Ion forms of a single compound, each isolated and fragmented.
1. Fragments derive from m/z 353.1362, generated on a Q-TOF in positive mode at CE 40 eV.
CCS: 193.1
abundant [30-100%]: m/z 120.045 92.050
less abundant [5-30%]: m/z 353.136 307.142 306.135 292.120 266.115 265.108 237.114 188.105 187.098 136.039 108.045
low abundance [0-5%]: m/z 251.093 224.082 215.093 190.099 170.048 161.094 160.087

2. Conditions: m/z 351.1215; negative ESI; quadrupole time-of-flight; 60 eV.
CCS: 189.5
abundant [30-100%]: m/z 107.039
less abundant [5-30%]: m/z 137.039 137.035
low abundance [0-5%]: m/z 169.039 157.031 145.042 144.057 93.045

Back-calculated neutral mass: 352.1289 from 353.1362 as [M+H]+, 352.1288 from 351.1215 as [M-H]-.
What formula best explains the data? C17H16N6O3. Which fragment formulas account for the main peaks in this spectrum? from the [M+H]+ precursor, 306.135 C17H16N5O+, 292.120 C16H14N5O+, 187.098 C10H11N4+, 120.045 C7H6NO+, 92.050 C6H6N+. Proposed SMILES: Cc1cc(C)n(-c2ccc(NC(=O)c3cc([N+](=O)[O-])cnc3C)cn2)n1.
